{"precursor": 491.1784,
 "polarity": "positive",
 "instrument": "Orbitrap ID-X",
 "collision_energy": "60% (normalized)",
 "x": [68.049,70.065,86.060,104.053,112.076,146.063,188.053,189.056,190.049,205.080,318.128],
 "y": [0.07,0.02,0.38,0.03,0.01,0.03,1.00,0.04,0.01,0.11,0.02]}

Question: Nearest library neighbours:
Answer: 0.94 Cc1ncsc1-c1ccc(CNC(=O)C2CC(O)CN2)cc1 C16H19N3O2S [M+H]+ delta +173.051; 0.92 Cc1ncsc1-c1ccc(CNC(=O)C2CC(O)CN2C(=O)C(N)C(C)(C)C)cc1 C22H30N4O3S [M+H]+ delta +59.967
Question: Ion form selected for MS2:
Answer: [M+H]+
Question: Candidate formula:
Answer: C23H30N4O4S2
Question: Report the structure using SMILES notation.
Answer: CC(=O)NC(C(=O)N1CC(O)CC1C(=O)NCc1ccc(-c2scnc2C)cc1)C(C)(C)S
